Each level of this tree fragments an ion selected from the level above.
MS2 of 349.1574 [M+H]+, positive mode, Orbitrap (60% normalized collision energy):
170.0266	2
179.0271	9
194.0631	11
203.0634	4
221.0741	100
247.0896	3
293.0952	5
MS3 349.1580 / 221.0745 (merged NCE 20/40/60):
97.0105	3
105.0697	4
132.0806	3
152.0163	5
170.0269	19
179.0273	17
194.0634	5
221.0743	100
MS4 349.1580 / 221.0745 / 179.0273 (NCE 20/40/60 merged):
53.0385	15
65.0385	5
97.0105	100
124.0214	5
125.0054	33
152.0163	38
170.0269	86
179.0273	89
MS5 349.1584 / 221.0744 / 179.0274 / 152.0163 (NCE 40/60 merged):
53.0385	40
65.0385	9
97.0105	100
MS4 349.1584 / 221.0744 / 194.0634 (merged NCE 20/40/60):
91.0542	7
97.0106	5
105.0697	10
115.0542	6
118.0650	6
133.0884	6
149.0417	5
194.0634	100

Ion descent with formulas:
C18H25N2O3S+, minus C7H12O2 gives C11H13N2OS+, minus C3H6 gives C8H7N2OS+, minus CHN gives C7H6NOS+
C18H25N2O3S+, minus C7H12O2 gives C11H13N2OS+, minus CHN gives C10H12NOS+
- Provide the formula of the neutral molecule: C18H24N2O3S
- Which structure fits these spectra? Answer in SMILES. CCCCOC(=O)C(C)n1cnc2sc3c(c2c1=O)CCC(C)C3
